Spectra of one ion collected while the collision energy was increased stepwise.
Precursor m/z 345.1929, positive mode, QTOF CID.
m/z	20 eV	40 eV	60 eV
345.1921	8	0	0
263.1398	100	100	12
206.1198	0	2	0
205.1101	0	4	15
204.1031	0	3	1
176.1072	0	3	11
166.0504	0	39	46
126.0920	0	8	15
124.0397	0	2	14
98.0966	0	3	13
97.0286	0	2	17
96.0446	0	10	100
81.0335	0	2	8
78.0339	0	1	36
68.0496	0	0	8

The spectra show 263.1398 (C14H19N2O3+) as the strongest signal at low energy, with 96.0446 (C5H6NO+) taking its place at high energy.
- Precursor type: [M+H]+
- Identify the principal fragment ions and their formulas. 263.1398 C14H19N2O3+; 176.1072 C11H14NO+; 166.0504 C8H8NO3+; 126.0920 C7H12NO+; 124.0397 C6H6NO2+; 98.0966 C6H12N+; 97.0286 C5H5O2+; 96.0446 C5H6NO+
- What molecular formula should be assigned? C18H24N4O3
- Output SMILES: CC(=O)NCc1ccc(C(=O)N2CCCCC2Cn2cc(C)cn2)o1
- Proposed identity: N-[(5-{2-[(4-methyl-1H-pyrazol-1-yl)methyl]piperidine-1-carbonyl}furan-2-yl)methyl]acetamide
